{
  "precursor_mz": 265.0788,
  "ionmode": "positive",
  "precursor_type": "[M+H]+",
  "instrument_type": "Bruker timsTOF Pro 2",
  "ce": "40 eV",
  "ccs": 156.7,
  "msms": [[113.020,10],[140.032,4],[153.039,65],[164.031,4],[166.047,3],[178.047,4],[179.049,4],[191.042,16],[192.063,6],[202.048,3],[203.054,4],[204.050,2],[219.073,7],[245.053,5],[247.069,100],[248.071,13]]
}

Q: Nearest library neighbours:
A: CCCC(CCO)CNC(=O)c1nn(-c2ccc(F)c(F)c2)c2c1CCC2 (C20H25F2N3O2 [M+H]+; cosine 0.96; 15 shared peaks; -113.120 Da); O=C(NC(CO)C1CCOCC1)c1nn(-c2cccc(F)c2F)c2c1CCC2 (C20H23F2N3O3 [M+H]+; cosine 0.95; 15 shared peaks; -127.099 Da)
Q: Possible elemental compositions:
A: C6H10F2N8S (-0.7 ppm), C7H16Cl2F2N4 (-1.8 ppm), C13H10F2N2O2 (+1.9 ppm), C10H11F3N2O3 (-2.5 ppm), C15H17ClS (-9.2 ppm); 29 CHNOPSFCl formulas within 10 ppm
Q: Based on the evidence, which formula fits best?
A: C13H10F2N2O2
Q: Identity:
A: 1-(3,5-difluorophenyl)-1H,4H,5H,6H-cyclopenta[c]pyrazole-3-carboxylic acid
Q: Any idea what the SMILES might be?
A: O=C(O)c1nn(-c2cc(F)cc(F)c2)c2c1CCC2
